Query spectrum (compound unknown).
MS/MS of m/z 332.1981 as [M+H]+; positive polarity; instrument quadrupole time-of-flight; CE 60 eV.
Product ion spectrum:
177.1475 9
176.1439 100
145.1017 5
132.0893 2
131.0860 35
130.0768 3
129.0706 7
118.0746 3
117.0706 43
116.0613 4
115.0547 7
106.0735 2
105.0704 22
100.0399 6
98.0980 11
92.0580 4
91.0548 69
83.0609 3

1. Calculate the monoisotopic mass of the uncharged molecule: 331.1896
2. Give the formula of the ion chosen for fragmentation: C18H26N3O3+
3. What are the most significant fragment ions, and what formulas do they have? 176.1439 C12H18N+, 131.0860 C10H11+, 129.0706 C10H9+, 117.0706 C9H9+, 115.0547 C9H7+, 105.0704 C8H9+, 98.0980 C6H12N+, 91.0548 C7H7+
4. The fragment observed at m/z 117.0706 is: C9H9+
5. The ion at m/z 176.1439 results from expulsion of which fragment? C6H8N2O3
6. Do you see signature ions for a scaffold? 91.0548 = benzyl/tropylium
7. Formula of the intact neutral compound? C18H25N3O3
8. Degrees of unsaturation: 8
9. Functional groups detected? amide, benzene ring
10. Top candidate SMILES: CC(=O)NCC(=O)NCC(=O)N1CCCC(c2ccccc2)CC1
